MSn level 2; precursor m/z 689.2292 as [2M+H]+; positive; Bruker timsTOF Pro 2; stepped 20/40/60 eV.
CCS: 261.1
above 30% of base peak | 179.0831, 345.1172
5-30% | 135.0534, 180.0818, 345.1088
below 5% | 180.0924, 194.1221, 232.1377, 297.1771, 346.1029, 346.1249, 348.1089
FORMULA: C14H15F3N4O3
SMILES: CC1Cc2c(C(=O)NCc3cc(C(F)(F)F)no3)n[nH]c2C(C)O1
